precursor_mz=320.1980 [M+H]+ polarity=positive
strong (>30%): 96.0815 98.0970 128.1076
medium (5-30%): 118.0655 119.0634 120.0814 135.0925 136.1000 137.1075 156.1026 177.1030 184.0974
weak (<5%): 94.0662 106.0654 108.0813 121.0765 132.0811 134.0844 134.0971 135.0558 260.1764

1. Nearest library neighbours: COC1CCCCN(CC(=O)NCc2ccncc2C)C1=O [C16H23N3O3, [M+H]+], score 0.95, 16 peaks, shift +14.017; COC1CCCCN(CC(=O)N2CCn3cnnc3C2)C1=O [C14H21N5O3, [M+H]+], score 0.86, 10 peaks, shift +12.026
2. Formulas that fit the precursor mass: C15H30NO4P (-1.6 ppm), C17H25N3O3 (+3.5 ppm), C12H26ClN7O (+6.2 ppm); 18 CHNOPSFCl formulas within 10 ppm
3. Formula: C17H25N3O3
4. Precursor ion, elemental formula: C17H26N3O3+
5. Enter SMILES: c1cncc(CC)c1CNC(=O)CN1CCCCC(OC)C1=O
6. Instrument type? Bruker timsTOF Pro 2
7. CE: 40 eV
8. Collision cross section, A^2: 178.5
